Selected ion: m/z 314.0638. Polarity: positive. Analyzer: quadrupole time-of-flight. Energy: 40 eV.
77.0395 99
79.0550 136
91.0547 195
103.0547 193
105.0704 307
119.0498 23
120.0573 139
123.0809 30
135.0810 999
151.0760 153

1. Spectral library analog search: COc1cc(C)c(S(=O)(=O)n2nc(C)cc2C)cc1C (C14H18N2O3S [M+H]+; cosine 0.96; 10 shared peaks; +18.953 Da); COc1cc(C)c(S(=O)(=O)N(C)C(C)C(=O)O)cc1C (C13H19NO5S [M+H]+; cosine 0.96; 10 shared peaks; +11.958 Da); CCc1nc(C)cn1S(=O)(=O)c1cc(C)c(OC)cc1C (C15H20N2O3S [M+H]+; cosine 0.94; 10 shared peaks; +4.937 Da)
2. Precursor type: [M+H]+
3. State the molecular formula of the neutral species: C12H15N3O3S2
4. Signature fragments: 77.0395 = phenyl
5. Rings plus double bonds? 7
6. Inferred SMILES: COc1cc(C)c(S(=O)(=O)Nc2nnc(C)s2)cc1C
